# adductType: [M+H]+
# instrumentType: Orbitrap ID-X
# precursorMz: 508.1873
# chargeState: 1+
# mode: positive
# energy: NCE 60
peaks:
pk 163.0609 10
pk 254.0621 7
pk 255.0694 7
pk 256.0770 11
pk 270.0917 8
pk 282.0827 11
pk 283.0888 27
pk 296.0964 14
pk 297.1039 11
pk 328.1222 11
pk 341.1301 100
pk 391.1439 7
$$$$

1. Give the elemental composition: C23H25N9O3S
2. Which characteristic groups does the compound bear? amide; aniline nitrogen; pyridine; morpholine; thiophene; pyrimidine
3. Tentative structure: n1c(-c2ccc(NC)nc2)nc2cc(CN(C)c3ncc(C(=O)NO)cn3)sc2c1N1CCOCC1
